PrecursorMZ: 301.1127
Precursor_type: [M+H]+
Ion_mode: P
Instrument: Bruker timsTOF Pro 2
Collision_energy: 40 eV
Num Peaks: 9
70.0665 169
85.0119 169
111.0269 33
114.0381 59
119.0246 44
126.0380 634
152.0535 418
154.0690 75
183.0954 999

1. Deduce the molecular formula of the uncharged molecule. C15H16N4OS
2. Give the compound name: 5-cyano-N-methyl-N-(2-methyl-4,5,6,7-tetrahydro-1,3-benzothiazol-7-yl)-1H-pyrrole-2-carboxamide
3. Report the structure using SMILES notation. Cc1nc2c(s1)C(N(C)C(=O)c1ccc(C#N)[nH]1)CCC2
